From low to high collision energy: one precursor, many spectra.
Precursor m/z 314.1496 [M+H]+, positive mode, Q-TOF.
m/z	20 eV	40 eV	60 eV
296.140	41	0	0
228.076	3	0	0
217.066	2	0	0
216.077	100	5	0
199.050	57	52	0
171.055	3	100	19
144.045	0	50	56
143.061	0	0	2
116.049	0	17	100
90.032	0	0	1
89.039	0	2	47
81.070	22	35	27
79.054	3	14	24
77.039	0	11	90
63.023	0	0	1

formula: C17H19N3O3
smiles: O=C(NCC1(O)CCCC1)c1cnc(Oc2ccccc2)cn1
